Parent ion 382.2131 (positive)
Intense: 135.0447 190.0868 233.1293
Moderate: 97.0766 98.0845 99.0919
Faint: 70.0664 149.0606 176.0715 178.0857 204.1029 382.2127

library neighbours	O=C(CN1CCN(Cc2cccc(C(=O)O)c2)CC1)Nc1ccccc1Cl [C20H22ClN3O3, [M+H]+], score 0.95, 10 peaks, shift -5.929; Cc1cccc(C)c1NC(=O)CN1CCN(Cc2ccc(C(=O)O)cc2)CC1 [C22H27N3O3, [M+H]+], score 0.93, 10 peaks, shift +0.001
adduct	[M+H]+
candidate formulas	C17H30F3N3OS (-0.9 ppm), C22H27N3O3 (+1.5 ppm), C12H25F2N9O3 (+2.6 ppm), C12H28ClF4N7 (+7.2 ppm); 51 CHNOPSFCl formulas within 10 ppm
formula	C22H27N3O3
fragments	233.1293 C13H17N2O2+, 190.0868 C11H12NO2+, 135.0447 C8H7O2+, 99.0919 C5H11N2+, 98.0845 C5H10N2+, 97.0766 C5H9N2+, 70.0664 C4H8N+
groups	carboxylic acid; amide; tertiary amine; benzene ring; piperazine
smiles	Cc1cccc(C)c1NC(=O)CN1CCN(Cc2cccc(C(=O)O)c2)CC1
instrument	Bruker timsTOF Pro 2
collision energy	40 eV
ccs	189.9
